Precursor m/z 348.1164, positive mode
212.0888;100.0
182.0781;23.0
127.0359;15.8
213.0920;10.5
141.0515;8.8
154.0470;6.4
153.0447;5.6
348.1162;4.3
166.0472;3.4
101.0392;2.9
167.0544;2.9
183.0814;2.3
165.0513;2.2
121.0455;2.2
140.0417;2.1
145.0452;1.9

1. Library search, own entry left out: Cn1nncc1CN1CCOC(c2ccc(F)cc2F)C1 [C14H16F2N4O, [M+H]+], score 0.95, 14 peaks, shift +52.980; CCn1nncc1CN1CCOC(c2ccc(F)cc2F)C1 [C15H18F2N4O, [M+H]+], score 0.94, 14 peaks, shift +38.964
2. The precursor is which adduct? [M+H]+
3. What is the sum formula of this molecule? C17H15F2N3O3
4. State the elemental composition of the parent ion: C17H16F2N3O3+
5. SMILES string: Fc1ccc(C2CN(Cc3nnc(-c4ccco4)o3)CCO2)cc1F
6. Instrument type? Bruker timsTOF Pro 2
7. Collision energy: 20/40/60 eV combined
8. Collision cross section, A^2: 185.0
